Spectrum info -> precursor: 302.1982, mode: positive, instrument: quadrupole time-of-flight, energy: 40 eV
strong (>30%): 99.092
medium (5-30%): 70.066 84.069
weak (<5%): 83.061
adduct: [M+H]+
neutral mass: 301.1903
formula: C16H23N5O
rdbe: 8
smiles: CN1CCNCC1C(=O)N1CCc2nc(C3CC3)ncc2C1
